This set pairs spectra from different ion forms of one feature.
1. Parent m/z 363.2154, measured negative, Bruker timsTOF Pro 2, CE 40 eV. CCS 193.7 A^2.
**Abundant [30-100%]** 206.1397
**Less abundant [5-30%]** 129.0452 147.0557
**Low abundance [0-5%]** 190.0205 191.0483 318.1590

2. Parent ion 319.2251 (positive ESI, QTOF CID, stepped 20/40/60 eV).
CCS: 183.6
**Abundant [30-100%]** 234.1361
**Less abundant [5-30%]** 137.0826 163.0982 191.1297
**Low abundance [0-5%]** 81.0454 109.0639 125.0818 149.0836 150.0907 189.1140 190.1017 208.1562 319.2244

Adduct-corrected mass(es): 318.2172 from 363.2154 as [M+HCOO]-, 318.2178 from 319.2251 as [M+H]+.
{"formula": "C16H26N6O", "fragments": "from the [M+HCOO]- precursor, 206.1397 C10H16N5-; 129.0452 C8H5N2-", "smiles": "CNc1cc(N2CCCC2CNC(=O)NCC=C(C)C)ncn1"}
